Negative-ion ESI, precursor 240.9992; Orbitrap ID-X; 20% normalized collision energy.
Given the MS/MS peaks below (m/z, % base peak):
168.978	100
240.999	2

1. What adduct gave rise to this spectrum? [M-H]-
2. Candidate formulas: C5H2F4N4O3 (+0.7 ppm), C7H6ClF3N2O2 (-2.1 ppm), C6H7FO9 (-3.9 ppm), C8H10ClF2O2P (-4.2 ppm); 15 CHNOPSFCl formulas within 5 ppm
3. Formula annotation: C7H6ClF3N2O2
4. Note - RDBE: 4
5. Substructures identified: carboxylic acid, pyrazole, trifluoromethyl, aryl chloride
6. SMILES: c1c(Cl)c(C(F)(F)F)nn1CCC(=O)O
7. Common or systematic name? 3-[4-chloro-3-(trifluoromethyl)-1H-pyrazol-1-yl]propanoic acid
